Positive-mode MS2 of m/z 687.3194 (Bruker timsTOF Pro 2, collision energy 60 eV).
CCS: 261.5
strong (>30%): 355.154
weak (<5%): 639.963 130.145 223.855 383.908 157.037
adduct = [2M+Na]+
formula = C17H21FN4O2
precursor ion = C34H42F2N8NaO4+
fragments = 355.154 C17H21FN4NaO2+
groups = amide, pyridine, imidazole, aryl fluoride
smiles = CCn1ccnc1C(NC(=O)c1ccc(F)cn1)C1CCOCC1
